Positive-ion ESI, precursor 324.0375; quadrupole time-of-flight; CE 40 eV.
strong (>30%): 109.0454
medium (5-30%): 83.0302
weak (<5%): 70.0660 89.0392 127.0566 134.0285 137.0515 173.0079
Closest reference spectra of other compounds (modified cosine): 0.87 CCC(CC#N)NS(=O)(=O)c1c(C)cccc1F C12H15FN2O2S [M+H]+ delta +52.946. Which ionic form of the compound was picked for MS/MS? [M+H]+. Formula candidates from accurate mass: C11H14FNO5S2 (+1.5 ppm), C8H10ClF4N3O4 (+1.9 ppm), C13H10ClN3O5 (-2.1 ppm), C19H8ClF2N (-3.4 ppm), C9H11FN3O7P (-5.1 ppm); 84 CHNOPSFCl formulas within 10 ppm. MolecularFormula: C11H14FNO5S2. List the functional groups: sulfone, alcohol, sulfonamide, benzene ring, aryl fluoride. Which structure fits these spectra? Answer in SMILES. S1(=O)(=O)CC(O)C(NS(=O)(=O)c2cc(C)cc(F)c2)C1. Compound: rac-3-fluoro-N-[(3R,4R)-4-hydroxy-1,1-dioxo-1lambda6-thiolan-3-yl]-5-methylbenzene-1-sulfonamide.
